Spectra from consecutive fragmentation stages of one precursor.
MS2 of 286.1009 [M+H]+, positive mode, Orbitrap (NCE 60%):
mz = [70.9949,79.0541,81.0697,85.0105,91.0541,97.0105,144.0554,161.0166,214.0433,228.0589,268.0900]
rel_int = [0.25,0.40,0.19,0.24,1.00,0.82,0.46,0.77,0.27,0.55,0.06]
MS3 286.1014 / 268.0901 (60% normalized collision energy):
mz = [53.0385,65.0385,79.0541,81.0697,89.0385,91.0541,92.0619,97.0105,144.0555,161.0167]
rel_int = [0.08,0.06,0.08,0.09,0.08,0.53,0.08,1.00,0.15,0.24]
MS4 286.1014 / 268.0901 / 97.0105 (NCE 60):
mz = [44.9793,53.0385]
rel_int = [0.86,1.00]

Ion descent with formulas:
C15H16N3OS+, minus H2O gives C15H14N3S+
Q: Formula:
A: C15H15N3OS
Q: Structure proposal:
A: c1ccc2c(-c3nc(C4CCOCC4)cs3)n[nH]c2c1
